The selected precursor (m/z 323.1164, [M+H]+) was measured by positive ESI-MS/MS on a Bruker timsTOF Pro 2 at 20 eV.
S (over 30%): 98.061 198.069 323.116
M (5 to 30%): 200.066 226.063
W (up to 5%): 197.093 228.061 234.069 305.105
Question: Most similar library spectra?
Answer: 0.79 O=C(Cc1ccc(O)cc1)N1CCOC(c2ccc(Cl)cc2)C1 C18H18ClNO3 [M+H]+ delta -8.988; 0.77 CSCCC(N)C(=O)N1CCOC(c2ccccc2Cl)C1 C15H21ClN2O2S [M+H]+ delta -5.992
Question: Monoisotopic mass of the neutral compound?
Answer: 322.1084
Question: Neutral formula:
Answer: C16H19ClN2O3
Question: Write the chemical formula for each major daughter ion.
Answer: 226.063 C11H13ClNO2+, 198.069 C10H13ClNO+, 98.061 C5H8NO+
Question: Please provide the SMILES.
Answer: O=C1CCCC(C(=O)N2CCOC(c3cccc(Cl)c3)C2)N1
